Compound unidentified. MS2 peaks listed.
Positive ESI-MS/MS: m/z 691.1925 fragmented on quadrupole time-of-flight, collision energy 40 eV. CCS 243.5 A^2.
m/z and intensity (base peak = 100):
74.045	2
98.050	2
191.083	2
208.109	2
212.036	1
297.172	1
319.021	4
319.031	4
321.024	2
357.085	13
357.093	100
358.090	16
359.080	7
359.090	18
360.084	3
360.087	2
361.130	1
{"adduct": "[2M+Na]+", "neutral_mass": "334.1021", "precursor_ion": "C26H44N4NaO8S4+", "formula": "C13H22N2O4S2", "rdbe": "4", "groups": "amide; sulfonamide; thioether; furan", "smiles": "S(CC(=O)N(C)C(C)C)Cc1ccc(S(=O)(=O)N(C)C)o1", "name": "2-({[5-(dimethylsulfamoyl)furan-2-yl]methyl}sulfanyl)-N-methyl-N-(propan-2-yl)acetamide"}
